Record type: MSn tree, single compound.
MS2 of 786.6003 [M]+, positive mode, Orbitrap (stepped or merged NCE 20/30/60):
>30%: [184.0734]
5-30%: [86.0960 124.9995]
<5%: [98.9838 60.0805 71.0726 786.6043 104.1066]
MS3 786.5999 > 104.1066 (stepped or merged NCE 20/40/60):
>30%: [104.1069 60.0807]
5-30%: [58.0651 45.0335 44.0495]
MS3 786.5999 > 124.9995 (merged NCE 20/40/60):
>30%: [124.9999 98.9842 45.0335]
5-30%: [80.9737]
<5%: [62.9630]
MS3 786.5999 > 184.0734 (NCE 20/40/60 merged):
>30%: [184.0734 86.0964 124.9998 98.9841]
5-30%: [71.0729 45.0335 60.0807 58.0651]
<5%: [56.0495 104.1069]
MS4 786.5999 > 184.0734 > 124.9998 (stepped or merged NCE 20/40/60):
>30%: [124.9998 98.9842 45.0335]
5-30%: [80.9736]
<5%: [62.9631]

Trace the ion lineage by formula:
C44H85NO8P+ -(C39H71O7P)-> C5H14NO+
C44H85NO8P+ -(C42H79NO4)-> C2H6O4P+
C44H85NO8P+ -(C39H70O4)-> C5H15NO4P+ -(C3H9N)-> C2H6O4P+
FORMULA: C44H85NO8P+
NAME: 1,2-Dioleoyl-sn-Glycero-3-Phosphocholine
SMILES: CCCCCCCCC=CCCCCCCCC(=O)OCC(COP(=O)(O)OCC[N+](C)(C)C)OC(=O)CCCCCCCC=CCCCCCCCC
